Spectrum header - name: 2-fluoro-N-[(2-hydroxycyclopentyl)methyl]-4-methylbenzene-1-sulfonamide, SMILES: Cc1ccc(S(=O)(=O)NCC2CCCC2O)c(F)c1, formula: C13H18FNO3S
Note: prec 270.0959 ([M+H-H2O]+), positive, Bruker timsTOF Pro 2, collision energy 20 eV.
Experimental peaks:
79.055 48
81.071 93 C6H9+
109.046 74 C7H6F+
125.041 85
137.052 38 C4H11NO2S+
173.007 999 C7H6FO2S+
190.034 68 C7H9FNO2S+
202.034 323 C8H9FNO2S+
270.097 65 C13H17FNO2S+
